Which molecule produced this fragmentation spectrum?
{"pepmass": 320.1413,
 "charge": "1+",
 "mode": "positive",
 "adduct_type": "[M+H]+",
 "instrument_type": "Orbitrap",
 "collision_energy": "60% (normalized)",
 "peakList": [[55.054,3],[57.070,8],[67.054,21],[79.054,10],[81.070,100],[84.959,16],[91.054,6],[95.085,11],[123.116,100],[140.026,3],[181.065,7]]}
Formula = C18H22ClNO2
Smiles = Cc1c(Cl)cccc1NC(=O)C12CCC(C)(C(=O)C1)C2(C)C
Name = N-(3-chloro-2-methylphenyl)-4,7,7-trimethyl-3-oxobicyclo[2.2.1]heptane-1-carboxamide
